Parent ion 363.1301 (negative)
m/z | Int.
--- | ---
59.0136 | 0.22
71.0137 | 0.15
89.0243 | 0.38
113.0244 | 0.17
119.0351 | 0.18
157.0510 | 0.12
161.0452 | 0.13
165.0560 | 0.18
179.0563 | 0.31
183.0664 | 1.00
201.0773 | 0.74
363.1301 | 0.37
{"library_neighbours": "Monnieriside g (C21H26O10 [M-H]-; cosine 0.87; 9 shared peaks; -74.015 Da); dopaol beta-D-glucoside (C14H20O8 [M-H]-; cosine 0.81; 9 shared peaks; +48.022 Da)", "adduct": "[M-H]-", "neutral_mass": "364.1369", "candidate_formulas": "C17H18F6N2 (-0.1 ppm), C15H24O10 (+1.2 ppm), C14H25ClF4N2S (+2.9 ppm), C10H25ClN4O8 (+3.5 ppm), C12H22ClFN8S (+3.6 ppm); 46 CHNOPSFCl formulas within 5 ppm", "formula": "C15H24O10", "fragments": "201.0773 C9H13O5-, 183.0664 C9H11O4-, 89.0243 C3H5O3-", "rdbe": "4", "class": "Lipids and lipid-like molecules > Prenol lipids > Terpene glycosides", "np_class": "Terpenoids > Monoterpenoids > Iridoids monoterpenoids", "groups": "alcohol; glycoside", "smiles": "CC1(O)CC(O)C2(O)C=COC(OC3OC(CO)C(O)C(O)C3O)C12", "name": "Harpagide", "reported_from": "Scrophularia ningpoensis, Harpagophytum procumbens and 72 more", "instrument": "Orbitrap ID-X", "collision_energy": "NCE 20"}
